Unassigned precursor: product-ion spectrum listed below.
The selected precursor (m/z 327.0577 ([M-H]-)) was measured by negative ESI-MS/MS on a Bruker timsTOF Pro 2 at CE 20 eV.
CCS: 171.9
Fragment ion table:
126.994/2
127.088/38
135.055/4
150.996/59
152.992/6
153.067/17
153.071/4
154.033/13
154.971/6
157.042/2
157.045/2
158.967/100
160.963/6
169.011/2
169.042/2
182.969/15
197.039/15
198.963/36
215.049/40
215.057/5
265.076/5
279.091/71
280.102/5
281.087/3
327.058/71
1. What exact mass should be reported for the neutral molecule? 328.0648
2. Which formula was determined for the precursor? C14H16ClN2O3S-
3. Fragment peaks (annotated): 215.049 C8H11N2O3S-; 198.963 C8H4ClO2S-; 197.039 C8H9N2O2S-; 182.969 C8H4ClOS-; 158.967 C6H4ClOS-; 154.033 C7H8NOS-; 153.067 C7H9N2O2-; 127.088 C6H11N2O-
4. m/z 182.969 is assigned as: C8H4ClOS-
5. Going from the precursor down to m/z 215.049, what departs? C6H5Cl
6. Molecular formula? C14H17ClN2O3S
7. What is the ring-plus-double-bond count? 7
8. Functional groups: amide, benzene ring, piperidine, aryl chloride
9. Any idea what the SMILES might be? NC(=O)C1CCCN(C(=O)CS(=O)c2cccc(Cl)c2)C1
